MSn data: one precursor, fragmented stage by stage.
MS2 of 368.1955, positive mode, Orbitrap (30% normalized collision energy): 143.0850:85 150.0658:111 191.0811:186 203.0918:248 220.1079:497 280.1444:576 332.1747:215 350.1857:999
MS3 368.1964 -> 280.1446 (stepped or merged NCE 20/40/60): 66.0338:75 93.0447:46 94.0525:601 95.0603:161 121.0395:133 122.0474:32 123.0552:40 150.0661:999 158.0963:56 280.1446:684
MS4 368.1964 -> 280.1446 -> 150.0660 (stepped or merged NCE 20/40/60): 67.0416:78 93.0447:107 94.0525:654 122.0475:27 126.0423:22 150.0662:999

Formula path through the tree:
C21H26N3O3+ -(C4H8O2)-> C17H18N3O+ -(C10H10)-> C7H8N3O+
ADDUCT: [M+H]+
FORMULA: C21H25N3O3
SMILES: CC(C)C(=O)Nc1cc(C(=O)N2CCC(O)(c3ccccc3)CC2)ccn1
